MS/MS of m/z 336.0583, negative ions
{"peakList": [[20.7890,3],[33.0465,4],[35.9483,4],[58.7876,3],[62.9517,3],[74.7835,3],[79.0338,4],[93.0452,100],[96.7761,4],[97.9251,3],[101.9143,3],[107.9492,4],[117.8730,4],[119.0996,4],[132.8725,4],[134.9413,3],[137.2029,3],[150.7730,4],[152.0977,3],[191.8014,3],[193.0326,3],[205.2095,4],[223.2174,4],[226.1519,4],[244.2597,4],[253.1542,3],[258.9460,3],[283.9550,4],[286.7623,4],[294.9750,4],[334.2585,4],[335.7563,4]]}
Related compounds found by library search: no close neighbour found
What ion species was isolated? [M-H]-
Molecular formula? C15H16ClN3O2S
Identify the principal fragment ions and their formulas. 193.0326 C10H9O2S-, 93.0452 C5H5N2-
Candidate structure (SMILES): O=C(CCc1cc(Cl)cs1)NCCC(=O)Nc1ccncc1
Which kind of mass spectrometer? Bruker timsTOF Pro 2
Energy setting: 60 eV
Collision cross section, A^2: 186.9
